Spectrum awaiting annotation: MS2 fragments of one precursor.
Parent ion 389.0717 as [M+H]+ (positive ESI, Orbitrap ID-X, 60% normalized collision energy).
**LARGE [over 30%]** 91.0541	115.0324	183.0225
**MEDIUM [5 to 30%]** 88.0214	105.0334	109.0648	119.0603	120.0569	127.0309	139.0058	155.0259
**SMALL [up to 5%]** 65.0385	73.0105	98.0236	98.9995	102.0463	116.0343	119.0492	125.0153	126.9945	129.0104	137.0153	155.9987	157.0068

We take [M+H]+, so the intact neutral weighs 389.0717 - 1.0073 = 388.0644 Da.
104 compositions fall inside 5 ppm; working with C19H17ClN2O3S (-1.1 ppm; RDBE 12).
Reading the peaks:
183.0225 C7H7N2O2S+, loss of C12H11ClO
155.0259 C8H8ClO+, loss of C11H10N2O2S
127.0309 C7H8Cl+, loss of C12H10N2O3S
115.0324 C4H7N2S+, loss of C15H11ClO3
91.0541 C7H7+, loss of C12H11ClN2O3S; benzyl/tropylium
Compound: O=c1[nH]c(SCCOc2ccc(Cl)cc2)nc(O)c1Cc1ccccc1; Formula: C19H17ClN2O3S
